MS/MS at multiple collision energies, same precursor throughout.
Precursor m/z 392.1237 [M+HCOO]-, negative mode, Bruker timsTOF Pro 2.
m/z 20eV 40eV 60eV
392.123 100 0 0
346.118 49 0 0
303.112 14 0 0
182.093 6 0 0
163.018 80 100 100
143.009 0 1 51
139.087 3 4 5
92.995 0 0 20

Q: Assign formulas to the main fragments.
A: 346.118 C15H16F4N3O2-; 303.112 C14H15F4N2O-; 163.018 C7H3F4-
Q: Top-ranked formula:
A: C15H17F4N3O2
Q: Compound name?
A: ({1-[4-fluoro-3-(trifluoromethyl)benzoyl]piperidin-2-yl}methyl)urea
Q: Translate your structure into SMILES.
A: NC(=O)NCC1CCCCN1C(=O)c1ccc(F)c(C(F)(F)F)c1
